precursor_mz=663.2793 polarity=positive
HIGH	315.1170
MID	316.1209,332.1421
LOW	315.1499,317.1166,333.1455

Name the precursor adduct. [2M+H]+
Monoisotopic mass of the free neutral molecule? 331.1354
Predicted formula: C17H21N3O2S
Which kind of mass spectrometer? Bruker timsTOF Pro 2
CE: 20 eV
Collision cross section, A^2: 239.9
